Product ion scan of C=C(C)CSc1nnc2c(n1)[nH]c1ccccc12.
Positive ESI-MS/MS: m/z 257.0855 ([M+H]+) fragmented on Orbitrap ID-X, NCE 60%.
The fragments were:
#M/Z,I [%]
53.0385,8
55.0541,100
79.0211,3
87.0261,4
116.0494,6
117.0446,3
118.0525,9
120.0027,10
129.0447,8
130.0525,4
142.0525,43
144.0556,11
145.0634,53
146.0059,28
147.0138,17
173.0171,17
174.0248,63
184.0873,4
202.0312,6
203.0390,15
